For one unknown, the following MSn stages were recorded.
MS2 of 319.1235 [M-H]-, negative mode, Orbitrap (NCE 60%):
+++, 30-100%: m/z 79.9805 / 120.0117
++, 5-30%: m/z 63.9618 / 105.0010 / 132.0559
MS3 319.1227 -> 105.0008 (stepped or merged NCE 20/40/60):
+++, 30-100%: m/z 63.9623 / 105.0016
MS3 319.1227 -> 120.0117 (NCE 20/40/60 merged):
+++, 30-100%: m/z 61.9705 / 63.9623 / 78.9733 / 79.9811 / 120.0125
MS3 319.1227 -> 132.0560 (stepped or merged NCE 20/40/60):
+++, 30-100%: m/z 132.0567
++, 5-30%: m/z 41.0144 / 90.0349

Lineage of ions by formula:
C15H19N4O2S- -(C12H14N4)-> C3H5O2S-
C15H19N4O2S- -(C12H13N3)-> C3H6NO2S-
C15H19N4O2S- -(C8H13NO2S)-> C7H6N3-
What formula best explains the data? C15H20N4O2S. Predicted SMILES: Cc1ccc(C#N)c(N2CCCC(NS(=O)(=O)C3CC3)C2)n1.
